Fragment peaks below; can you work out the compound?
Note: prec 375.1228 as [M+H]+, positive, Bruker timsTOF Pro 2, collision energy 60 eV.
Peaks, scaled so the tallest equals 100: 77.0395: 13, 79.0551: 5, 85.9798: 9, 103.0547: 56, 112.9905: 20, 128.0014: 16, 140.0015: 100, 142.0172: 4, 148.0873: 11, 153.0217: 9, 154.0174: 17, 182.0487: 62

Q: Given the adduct [M+H]+, what is the neutral mass? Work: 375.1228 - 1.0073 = 374.1155 Da.
Accurate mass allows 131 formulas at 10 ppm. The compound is C18H19ClN4O3 (+2.6 ppm, 11 rings plus double bonds).
Peak-by-peak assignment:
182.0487 C8H9ClN3+, loss of C10H11NO3
154.0174 C6H5ClN3+, loss of C12H15NO3
153.0217 C7H6ClN2+, loss of C11H14N2O3
148.0873 C8H10N3+, loss of C10H10ClNO3
140.0015 C5H3ClN3+, loss of C13H17NO3
128.0014 C4H3ClN3+, loss of C14H17NO3
112.9905 C4H2ClN2+, loss of C14H18N2O3
103.0547 C8H7+, loss of C10H13ClN4O3
77.0395 C6H5+, loss of C12H15ClN4O3; phenyl
Fragment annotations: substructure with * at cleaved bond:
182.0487 *c1nc(N2CCCC2)ncc1Cl
148.0873 *c1cnc(N2CCCC2)nc1*
112.9905 *c1ncc(Cl)c(*)n1
103.0547 *CC(*)c1ccccc1
Formula C18H19ClN4O3 - structure c1ccccc1C(CNC(=O)c1nc(N2CCCC2)ncc1Cl)C(=O)O.
